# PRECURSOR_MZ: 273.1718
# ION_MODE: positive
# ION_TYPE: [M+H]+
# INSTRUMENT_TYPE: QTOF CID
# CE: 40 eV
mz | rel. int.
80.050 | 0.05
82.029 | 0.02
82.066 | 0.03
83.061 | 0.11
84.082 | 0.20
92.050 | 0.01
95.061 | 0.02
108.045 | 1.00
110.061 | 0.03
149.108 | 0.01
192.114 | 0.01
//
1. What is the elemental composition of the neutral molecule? C15H20N4O
2. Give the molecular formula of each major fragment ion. 110.061 C6H8NO+, 108.045 C6H6NO+, 84.082 C5H10N+, 83.061 C4H7N2+, 80.050 C5H6N+
3. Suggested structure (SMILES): Cc1c[nH]cc1C(=O)N1CCCCC1c1ccnn1C
